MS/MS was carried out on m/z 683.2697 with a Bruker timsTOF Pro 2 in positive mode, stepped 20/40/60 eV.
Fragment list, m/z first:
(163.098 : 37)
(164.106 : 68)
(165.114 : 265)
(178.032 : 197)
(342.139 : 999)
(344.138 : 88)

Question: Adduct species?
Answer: [2M+H]+
Question: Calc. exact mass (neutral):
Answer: 341.1310
Question: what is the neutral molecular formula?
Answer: C17H19N5OS
Question: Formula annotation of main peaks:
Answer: 342.139 C17H20N5OS+; 178.032 C9H8NOS+; 165.114 C8H13N4+; 163.098 C8H11N4+
Question: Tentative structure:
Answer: Cc1oc(-c2ccsc2)nc1CN1CCn2c(nnc2C2CC2)C1
